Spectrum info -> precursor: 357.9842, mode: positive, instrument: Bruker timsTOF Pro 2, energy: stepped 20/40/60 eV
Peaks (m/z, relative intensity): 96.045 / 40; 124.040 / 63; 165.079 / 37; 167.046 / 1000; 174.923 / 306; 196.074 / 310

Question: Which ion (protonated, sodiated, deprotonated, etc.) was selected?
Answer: [M+H]+
Question: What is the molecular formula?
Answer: C12H12BrN3O3S
Question: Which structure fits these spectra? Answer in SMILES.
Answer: O=C1NC(=O)C2CN(C(=O)NCc3sccc3Br)CC12
